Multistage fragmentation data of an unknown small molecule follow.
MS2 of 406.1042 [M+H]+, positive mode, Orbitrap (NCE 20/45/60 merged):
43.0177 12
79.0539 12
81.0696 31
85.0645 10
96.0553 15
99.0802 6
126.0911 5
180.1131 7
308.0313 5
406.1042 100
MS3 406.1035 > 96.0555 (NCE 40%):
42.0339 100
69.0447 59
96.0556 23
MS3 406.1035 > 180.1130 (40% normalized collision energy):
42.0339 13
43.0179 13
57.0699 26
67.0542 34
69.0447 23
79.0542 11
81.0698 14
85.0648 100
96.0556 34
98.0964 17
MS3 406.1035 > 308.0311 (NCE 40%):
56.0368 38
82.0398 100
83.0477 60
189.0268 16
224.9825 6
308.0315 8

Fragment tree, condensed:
C16H19F3N3O4S+ -(C12H13F3O4S)-> C4H6N3+
C16H19F3N3O4S+ -(C7H5F3O3S)-> C9H14N3O+
C16H19F3N3O4S+ -(C6H10O)-> C10H9F3N3O3S+
Formula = C16H18F3N3O4S
Smiles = O=S(=O)(Nc1cnn(CC2CCCCO2)c1)c1ccc(OC(F)(F)F)cc1
